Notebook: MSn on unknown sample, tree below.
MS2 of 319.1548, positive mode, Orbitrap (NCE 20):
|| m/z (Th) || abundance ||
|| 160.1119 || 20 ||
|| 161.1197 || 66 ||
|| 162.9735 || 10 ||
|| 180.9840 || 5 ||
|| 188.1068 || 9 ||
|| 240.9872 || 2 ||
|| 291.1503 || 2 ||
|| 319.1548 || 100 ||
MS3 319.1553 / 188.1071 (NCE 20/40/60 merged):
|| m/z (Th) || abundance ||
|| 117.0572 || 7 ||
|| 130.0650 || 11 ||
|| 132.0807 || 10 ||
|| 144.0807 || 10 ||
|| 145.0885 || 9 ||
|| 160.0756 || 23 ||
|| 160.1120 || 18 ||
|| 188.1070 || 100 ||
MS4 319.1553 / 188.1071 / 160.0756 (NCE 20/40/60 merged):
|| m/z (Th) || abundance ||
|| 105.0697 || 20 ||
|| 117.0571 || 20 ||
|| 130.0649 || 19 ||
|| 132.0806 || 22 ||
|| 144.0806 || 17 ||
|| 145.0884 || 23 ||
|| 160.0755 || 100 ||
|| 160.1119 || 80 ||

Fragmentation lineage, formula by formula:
C19H19N4O+, minus C7H5N3 gives C12H14NO+, minus C2H4 gives C10H10NO+
Adduct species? [M+H]+. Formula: C19H18N4O. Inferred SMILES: Cc1cc(C)c2c(c1)CCCN2C(=O)c1nnc2ccccc2n1.
